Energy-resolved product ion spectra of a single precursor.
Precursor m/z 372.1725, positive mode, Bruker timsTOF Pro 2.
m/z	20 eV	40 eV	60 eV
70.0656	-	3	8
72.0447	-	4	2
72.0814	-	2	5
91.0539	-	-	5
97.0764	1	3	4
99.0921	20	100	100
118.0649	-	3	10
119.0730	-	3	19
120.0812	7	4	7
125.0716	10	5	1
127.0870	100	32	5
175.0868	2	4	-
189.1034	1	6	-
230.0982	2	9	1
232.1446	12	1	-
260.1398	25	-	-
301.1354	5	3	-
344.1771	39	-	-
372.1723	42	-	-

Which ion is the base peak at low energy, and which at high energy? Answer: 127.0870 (C6H11N2O+) and 99.0921 (C5H11N2+), respectively.
Ion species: [M+H]+. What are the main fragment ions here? 344.1771 C19H23FN3O2+; 260.1398 C14H18N3O2+; 232.1446 C13H18N3O+; 127.0870 C6H11N2O+; 119.0730 C8H9N+; 99.0921 C5H11N2+. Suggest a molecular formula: C20H22FN3O3. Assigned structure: CN1CCN(CC(=O)Nc2cccc(COc3cccc(F)c3)c2)CC1=O.
